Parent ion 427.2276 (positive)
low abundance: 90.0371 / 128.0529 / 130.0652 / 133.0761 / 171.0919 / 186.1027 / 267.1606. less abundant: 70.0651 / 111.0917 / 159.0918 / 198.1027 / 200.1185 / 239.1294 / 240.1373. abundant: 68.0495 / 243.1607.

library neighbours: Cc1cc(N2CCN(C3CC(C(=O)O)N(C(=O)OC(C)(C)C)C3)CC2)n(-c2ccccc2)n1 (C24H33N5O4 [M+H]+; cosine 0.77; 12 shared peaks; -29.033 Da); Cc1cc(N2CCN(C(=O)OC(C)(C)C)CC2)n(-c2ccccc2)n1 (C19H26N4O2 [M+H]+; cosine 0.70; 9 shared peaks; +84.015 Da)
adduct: [M+H]+
candidate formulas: C22H30N6OS (+0.3 ppm), C18H32F6O4 (-0.4 ppm), C16H33Cl2FN8 (+3.3 ppm), C20H35N4O2PS (-3.5 ppm), C24H31ClN4O (+4.0 ppm); 54 CHNOPSFCl formulas within 5 ppm
formula: C22H30N6OS
precursor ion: C22H31N6OS+
diagnostic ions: 70.0651 = pyrrolinium (proline/pyrrolidine immonium)
smiles: Cc1cc(N2CCN(C3CNC(C(=O)N4CCSC4)C3)CC2)n(-c2ccccc2)n1
name: Teneligliptin
instrument: Orbitrap ID-X
collision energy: NCE 60
